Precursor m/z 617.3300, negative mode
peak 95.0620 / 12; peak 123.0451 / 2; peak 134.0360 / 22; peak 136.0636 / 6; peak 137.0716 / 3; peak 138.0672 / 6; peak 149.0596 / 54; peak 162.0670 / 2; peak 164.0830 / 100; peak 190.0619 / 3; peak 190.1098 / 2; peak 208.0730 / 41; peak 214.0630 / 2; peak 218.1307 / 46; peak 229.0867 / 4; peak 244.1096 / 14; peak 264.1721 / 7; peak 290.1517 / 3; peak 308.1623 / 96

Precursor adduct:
[2M-H]-
Anyone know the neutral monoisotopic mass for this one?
309.1689
What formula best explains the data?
C15H23N3O4
Substructures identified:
carboxylic acid; amide; pyrazole
Best-matching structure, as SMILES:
CCOC1CC(NC(=O)c2cn(C)nc2C)(C(=O)O)C1(C)C
Instrument:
Bruker timsTOF Pro 2
Which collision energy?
60 eV
CCS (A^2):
250.5
